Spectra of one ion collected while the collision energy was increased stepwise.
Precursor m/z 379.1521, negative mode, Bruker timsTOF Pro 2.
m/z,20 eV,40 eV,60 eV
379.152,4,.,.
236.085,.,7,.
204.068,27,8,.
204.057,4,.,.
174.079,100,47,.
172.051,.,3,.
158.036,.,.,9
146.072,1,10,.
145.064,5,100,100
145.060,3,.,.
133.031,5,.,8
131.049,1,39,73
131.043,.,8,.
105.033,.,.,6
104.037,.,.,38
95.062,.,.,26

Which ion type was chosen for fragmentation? [M-H]-
What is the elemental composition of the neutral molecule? C19H20N6O3
2D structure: C(=O)(COc1ccccc1C(=O)Nc1cccc(-n2nnnc2C)c1)N(C)C
